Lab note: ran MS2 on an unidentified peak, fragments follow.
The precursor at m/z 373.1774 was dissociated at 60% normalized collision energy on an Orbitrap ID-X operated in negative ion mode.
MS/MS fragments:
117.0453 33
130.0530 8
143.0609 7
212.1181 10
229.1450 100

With [M-H]- as the ion type, we get M = 373.1774 + 1.0073 = 374.1847.
Formula: C21H22N6O, -2.2 ppm, RDBE 14 (one of 38 candidates at 5 ppm).
Breaking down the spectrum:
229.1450 C13H17N4-, loss of C8H4N2O
212.1181 C13H14N3-, loss of C8H7N3O
143.0609 C9H7N2-, loss of C12H14N4O
130.0530 C8H6N2-, loss of C13H15N4O
117.0453 C7H5N2-, loss of C14H16N4O
Substructures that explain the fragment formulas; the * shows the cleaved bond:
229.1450 *NC1CCN(C)C(c2nc3ccccc3[nH]2)C1
212.1181 *C1CCN(C)C(c2nc3ccccc3[nH]2)C1
143.0609 *CC(*)c1nc2ccccc2[nH]1
130.0530 *C(*)c1nc2ccccc2[nH]1
What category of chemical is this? Benzenoids > Benzene and substituted derivatives > N-phenylureas
Answer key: Glasdegib (C21H22N6O); SMILES CN1CCC(NC(=O)Nc2ccc(C#N)cc2)CC1c1nc2ccccc2[nH]1
